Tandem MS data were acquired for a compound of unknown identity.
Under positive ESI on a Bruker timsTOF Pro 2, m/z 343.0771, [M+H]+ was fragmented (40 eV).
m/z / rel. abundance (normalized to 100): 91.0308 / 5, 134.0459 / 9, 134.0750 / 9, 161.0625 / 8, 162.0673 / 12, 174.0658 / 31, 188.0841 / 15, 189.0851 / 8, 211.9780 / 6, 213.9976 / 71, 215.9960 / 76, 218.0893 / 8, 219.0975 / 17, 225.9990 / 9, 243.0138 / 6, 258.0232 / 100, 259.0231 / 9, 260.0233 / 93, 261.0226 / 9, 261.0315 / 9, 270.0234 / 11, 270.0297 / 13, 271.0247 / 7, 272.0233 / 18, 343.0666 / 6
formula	C13H19BrN4O2
smiles	CN(C)CC(=O)Nc1cnc(N2CCOCC2)c(Br)c1
